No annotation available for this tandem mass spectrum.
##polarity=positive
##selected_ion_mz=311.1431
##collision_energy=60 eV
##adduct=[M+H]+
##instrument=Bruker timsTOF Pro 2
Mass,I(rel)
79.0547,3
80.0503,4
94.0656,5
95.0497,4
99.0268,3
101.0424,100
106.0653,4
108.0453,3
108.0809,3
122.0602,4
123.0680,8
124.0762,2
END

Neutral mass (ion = [M+H]+): 311.1431 - 1.0073 = 310.1358 Da.
Entry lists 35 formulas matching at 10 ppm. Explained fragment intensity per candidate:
C15H22N2O3S +2.3 ppm, 93%
C9H23N6O2PS +5.6 ppm, 95%
C8H19FN8O2S +7.3 ppm, 95%
Fragment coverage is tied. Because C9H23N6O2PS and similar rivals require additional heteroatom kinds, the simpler C15H22N2O3S is chosen (+2.3 ppm; RDBE 6).
My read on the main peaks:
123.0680 C7H9NO+, loss of C8H14NO2S
101.0424 C5H9S+, loss of C10H14N2O3
95.0497 C6H7O+, loss of C9H16N2O2S
94.0656 C6H8N+, loss of C9H15NO3S
80.0503 C5H6N+, loss of C10H17NO3S
Record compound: 2-(5-methylfuran-2-yl)-N-(thian-3-yl)morpholine-4-carboxamide [C15H22N2O3S] Cc1ccc(C2CN(C(=O)NC3CCCSC3)CCO2)o1
